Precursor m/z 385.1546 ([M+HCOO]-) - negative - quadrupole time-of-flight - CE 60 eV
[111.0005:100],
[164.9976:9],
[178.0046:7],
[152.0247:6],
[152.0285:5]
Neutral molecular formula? C17H25ClN2O3. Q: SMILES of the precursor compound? COCC(NC(=O)NC1CCOC(C)(C)C1)c1ccc(Cl)cc1.
